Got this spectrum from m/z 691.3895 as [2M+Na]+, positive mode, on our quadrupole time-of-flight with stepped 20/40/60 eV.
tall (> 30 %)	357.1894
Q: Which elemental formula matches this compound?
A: C17H26N4O3
Q: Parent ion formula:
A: C34H52N8NaO6+
Q: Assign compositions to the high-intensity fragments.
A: 357.1894 C17H26N4NaO3+
